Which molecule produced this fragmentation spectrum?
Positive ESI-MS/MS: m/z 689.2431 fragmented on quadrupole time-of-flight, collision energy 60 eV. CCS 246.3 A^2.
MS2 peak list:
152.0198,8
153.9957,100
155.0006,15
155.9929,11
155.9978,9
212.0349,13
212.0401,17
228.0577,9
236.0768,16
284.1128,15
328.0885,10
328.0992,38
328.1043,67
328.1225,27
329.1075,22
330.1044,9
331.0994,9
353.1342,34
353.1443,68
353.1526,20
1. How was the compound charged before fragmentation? [2M+H]+
2. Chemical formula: C18H20N2O3S
3. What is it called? 5-[5-methyl-2-(2-methylphenyl)morpholine-4-carbonyl]thiophene-3-carboxamide
4. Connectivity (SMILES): Cc1ccccc1C1CN(C(=O)c2cc(C(N)=O)cs2)C(C)CO1
